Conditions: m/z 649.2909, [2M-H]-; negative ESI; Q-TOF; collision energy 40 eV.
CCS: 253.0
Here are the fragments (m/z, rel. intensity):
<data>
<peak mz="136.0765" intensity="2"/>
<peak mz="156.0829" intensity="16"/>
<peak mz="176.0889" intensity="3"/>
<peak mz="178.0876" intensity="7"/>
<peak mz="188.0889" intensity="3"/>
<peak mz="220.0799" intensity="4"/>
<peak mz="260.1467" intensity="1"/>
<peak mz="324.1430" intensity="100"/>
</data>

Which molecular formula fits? C17H21F2NO3
What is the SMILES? O=C(O)CN(CCc1ccccc1)C(=O)C1CCC(F)(F)CC1
